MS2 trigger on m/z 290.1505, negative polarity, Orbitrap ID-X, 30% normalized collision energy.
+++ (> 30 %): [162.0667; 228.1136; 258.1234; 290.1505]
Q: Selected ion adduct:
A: [M-H]-
Q: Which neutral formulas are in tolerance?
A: C15H21N3O3 (-1.8 ppm), C9H22N7O2P (+1.8 ppm), C10H21F4N3O2 (+2.7 ppm), C8H18FN9O2 (+3.5 ppm), C8H21N9OS (-4.1 ppm); 8 CHNOPSFCl formulas within 5 ppm
Q: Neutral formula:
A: C15H21N3O3
Q: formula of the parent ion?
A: C15H20N3O3-
Q: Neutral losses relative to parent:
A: CH4O (methanol) to 258.1234
Q: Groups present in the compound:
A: methoxy; pyridine
Q: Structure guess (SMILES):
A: COC1(CNc2cc(C)nc3onc(C)c23)CCOCC1
